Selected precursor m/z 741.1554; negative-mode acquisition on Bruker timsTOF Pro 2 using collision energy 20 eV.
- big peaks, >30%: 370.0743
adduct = [2M-H]-
formula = C14H18ClN5O3S
precursor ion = C28H35Cl2N10O6S2-
fragments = 370.0743 C14H17ClN5O3S-
